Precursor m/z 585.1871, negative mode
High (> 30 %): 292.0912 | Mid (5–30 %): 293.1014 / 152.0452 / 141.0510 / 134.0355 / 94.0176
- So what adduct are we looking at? [2M-H]-
- So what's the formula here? C14H13F2N3O2
- What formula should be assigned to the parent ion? C28H25F4N6O4-
- Assigned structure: O=C(c1cn[nH]c1)N1CC(O)CC1c1ccc(F)c(F)c1
- MS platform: Bruker timsTOF Pro 2
- Collision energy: 60 eV
- Collision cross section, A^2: 228.1
